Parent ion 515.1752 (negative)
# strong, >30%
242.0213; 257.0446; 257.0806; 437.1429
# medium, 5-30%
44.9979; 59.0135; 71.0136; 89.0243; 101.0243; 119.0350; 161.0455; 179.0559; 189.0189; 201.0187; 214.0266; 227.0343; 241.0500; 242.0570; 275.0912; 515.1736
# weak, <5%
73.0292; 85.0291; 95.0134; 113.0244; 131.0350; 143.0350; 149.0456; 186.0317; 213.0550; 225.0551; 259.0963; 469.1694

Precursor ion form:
[M+HCOO]-
Candidate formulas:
C20H36Cl2N2O4S (-0.6 ppm), C15H26F3N8O4P (+0.7 ppm), C23H29ClF2N2O4 (-3.0 ppm), C22H30O11 (-3.9 ppm), C16H29Cl2F5N6 (+4.1 ppm); 145 CHNOPSFCl formulas within 5 ppm
Top-ranked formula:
C22H30O11
Fragment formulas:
437.1429 C21H25O10-; 257.0806 C15H13O4-; 59.0135 C2H3O2-
Anyone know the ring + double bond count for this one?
8
Is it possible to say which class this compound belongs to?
Fatty Acyls / Fatty acyl glycosides
Natural-product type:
Shikimates and Phenylpropanoids > Coumarins
Deduced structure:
COc1cc2oc(=O)ccc2c(OC)c1CC(O)C(C)(C)OC1OC(CO)C(O)C(O)C1O
Which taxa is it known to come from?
Toddalia asiatica
Instrument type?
Orbitrap ID-X
Collision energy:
stepped or merged NCE 15/20/60
